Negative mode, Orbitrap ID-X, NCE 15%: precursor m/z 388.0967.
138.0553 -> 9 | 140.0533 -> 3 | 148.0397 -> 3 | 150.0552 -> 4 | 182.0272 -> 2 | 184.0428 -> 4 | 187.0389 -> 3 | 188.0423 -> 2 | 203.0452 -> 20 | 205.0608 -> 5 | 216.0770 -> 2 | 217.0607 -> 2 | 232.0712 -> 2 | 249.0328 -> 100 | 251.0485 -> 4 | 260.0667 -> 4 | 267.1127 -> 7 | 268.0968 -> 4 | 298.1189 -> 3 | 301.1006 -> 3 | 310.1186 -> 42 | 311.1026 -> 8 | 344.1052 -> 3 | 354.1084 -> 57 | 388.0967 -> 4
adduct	[M-H]-
candidate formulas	C18H19N3O5S (-1.5 ppm), C26H15NO3 (-3.1 ppm), C24H14F3NO (+3.2 ppm), C11H19N9O3S2 (-3.2 ppm); 75 CHNOPSFCl formulas within 5 ppm
formula	C18H19N3O5S
fragments	354.1084 C18H16N3O5-; 310.1186 C17H16N3O3-; 249.0328 C11H9N2O3S-; 203.0452 C10H7N2O3-; 138.0553 C7H8NO2-
neutral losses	H2S (hydrogen sulfide) to 354.1084
class	Lactams / Beta lactams
smiles	C(=O)(NC1C(=O)N2C(C(=O)O)=C(C=CC)CSC12)C(N)c1ccc(O)cc1
name	Cefprozil
